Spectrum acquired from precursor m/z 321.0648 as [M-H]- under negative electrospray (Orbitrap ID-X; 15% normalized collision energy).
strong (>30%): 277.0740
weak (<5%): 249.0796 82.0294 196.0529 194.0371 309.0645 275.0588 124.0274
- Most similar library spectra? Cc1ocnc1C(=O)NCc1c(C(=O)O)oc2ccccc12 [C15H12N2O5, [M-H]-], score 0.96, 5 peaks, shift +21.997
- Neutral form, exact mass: 322.0720
- What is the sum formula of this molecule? C15H15ClN2O4
- SMILES: CCC(NC(=O)c1ncoc1C)(C(=O)O)c1ccc(Cl)cc1
